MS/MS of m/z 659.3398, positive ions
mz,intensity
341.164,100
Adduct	[2M+Na]+
Formula	C18H23FN2O2
Instrument	Bruker timsTOF Pro 2
Collision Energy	40 eV
Ccs	251.4
